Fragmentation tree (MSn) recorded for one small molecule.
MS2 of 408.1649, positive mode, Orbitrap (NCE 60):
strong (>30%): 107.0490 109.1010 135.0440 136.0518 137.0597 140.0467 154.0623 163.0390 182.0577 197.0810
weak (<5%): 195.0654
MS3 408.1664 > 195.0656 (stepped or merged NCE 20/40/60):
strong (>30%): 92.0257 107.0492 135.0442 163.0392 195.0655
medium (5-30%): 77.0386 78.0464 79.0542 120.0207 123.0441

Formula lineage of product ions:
C20H26NO8+ -(C10H15NO4)-> C10H11O4+
{"adduct": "[M+NH4]+", "formula": "C20H22O8", "class": "Isoflavonoids / Isoflavanquinones", "np_class": "Shikimates and Phenylpropanoids > Lignans", "smiles": "COC1=C(OC)C(=O)C(C2COc3c(cc(OC)c(OC)c3OC)C2)=CC1=O", "name": "Abruquinone b"}
